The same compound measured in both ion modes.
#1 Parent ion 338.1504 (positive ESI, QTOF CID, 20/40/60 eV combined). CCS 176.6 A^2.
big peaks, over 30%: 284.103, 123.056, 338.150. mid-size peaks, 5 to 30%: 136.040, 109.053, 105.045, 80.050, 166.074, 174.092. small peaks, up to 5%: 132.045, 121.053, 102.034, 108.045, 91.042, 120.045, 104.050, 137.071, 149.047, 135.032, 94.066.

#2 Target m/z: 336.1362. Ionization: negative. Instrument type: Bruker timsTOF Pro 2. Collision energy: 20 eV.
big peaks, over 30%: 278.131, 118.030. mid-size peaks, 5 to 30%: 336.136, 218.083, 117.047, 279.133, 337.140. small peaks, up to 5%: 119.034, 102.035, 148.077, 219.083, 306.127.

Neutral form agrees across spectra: 337.1431 from 338.1504 as [M+H]+; 337.1435 from 336.1362 as [M-H]-.
1. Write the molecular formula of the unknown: C19H19N3O3
2. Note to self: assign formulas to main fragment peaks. from the [M+H]+ precursor, 284.103 C15H14N3O3+, 136.040 C7H6NO2+, 123.056 C6H7N2O+, 109.053 C6H7NO+, 105.045 C6H5N2+
3. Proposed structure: N(Cc1ccnc(OCC2CC2)c1)C(=O)COc1ccc(C#N)cc1
4. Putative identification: 2-(4-cyanophenoxy)-N-{[2-(cyclopropylmethoxy)pyridin-4-yl]methyl}acetamide
